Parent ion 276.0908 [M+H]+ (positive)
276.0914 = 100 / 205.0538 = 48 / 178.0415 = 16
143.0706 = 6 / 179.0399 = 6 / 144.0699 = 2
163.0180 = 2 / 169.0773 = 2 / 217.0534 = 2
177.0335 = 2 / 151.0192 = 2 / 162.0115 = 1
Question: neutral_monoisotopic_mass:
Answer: 275.0825
Question: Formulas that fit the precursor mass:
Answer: C7H13F4N5S (+2.7 ppm), C14H14ClN3O (+3.6 ppm), C7H16F2N3O4P (-4.1 ppm), C9H14FN5O2S (-6.2 ppm); 30 CHNOPSFCl formulas within 10 ppm
Question: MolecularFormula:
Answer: C14H14ClN3O
Question: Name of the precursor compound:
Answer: 3-[(6-chloroquinolin-4-yl)amino]-1-methylpyrrolidin-2-one
Question: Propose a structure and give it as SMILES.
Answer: CN1CCC(Nc2ccnc3ccc(Cl)cc23)C1=O
Question: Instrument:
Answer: Bruker timsTOF Pro 2
Question: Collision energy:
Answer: stepped 20/40/60 eV
